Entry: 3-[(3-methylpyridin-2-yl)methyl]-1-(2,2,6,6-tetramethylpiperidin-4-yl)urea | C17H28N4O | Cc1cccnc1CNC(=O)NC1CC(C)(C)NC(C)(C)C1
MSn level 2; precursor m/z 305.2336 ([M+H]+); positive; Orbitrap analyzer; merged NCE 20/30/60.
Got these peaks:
mz	INTENSITY	Annotation
58.0649	38	C3H8N+
79.0539	5	C6H7+
81.0695	6	C6H9+
84.0441	3	C4H6NO+
84.0804	3	C5H10N+
106.0648	27	C7H8N+
110.0596	10	C6H8NO+
123.0914	83	C7H11N2+
124.0753	57	C7H10NO+
140.1429	2	C9H18N+
149.0706	45	C8H9N2O+
157.1696	8	C9H21N2+
183.1489	100	C10H19N2O+
305.2330	11	C17H29N4O+
